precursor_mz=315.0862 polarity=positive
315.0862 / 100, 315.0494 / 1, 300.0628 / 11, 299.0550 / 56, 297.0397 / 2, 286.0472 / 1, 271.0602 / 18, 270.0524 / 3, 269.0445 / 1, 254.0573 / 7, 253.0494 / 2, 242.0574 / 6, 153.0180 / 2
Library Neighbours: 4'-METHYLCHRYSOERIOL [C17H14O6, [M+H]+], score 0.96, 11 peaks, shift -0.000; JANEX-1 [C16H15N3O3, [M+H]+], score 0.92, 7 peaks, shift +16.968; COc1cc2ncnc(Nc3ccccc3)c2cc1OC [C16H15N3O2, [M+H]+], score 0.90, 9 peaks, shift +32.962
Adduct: [M+H]+
Formula: C17H14O6
Fragments: 300.0628 C16H12O6+, 299.0550 C16H11O6+, 271.0602 C15H11O5+
Smiles: O(C)c1cc(O)c2c(=O)cc(-c3ccc(O)c(OC)c3)oc2c1
Name: Velutin
Instrument: Orbitrap ID-X
Collision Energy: merged NCE 20/45/60
